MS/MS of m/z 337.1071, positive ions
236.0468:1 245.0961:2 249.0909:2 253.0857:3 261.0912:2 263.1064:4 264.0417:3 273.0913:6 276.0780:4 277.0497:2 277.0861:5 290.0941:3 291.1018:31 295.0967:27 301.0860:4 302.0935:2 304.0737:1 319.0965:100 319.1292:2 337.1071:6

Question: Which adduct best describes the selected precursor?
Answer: [M+H]+
Question: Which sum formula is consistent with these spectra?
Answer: C20H16O5
Question: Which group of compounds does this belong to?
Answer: Phenylpropanoids and polyketides > Angucyclines
Question: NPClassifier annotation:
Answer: Polyketides / Polycyclic aromatic polyketides / Angucyclines
Question: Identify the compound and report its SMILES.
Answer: COc1cccc2c1C(=O)c1ccc3c(c1C2=O)C(=O)CC(C)(O)C3
Question: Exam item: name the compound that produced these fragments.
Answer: 8-O-methyltetrangomycin
Question: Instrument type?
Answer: Orbitrap ID-X
Question: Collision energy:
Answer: NCE 30
